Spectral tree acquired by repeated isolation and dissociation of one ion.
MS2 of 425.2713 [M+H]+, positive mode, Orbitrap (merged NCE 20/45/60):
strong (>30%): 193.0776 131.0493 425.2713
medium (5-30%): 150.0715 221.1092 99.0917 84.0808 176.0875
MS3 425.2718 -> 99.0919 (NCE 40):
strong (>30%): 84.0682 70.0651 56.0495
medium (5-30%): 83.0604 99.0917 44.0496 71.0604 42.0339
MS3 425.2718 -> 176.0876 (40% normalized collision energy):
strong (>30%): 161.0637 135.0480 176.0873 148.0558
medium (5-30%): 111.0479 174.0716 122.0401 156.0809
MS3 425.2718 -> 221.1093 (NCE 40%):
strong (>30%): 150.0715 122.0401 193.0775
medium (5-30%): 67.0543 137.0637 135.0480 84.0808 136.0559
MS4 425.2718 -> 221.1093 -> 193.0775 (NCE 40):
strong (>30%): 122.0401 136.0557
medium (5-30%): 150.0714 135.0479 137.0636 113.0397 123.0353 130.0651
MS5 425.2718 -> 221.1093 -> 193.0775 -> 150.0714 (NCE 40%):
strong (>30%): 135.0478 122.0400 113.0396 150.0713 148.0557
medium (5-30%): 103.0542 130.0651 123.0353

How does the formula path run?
C25H34FN4O+ -(C20H23FN2O)-> C5H11N2+
C25H34FN4O+ -(C14H23N3O)-> C11H11FN+
C25H34FN4O+ -(C13H20N2)-> C12H14FN2O+ -(C2H4)-> C10H10FN2O+ -(CHNO)-> C9H9FN+
Provide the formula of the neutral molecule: C25H33FN4O. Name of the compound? Camicinal. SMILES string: c1cc(CN2CCNC(C)C2)ccc1CC(=O)N1CCC(Nc2cccc(F)c2)CC1.
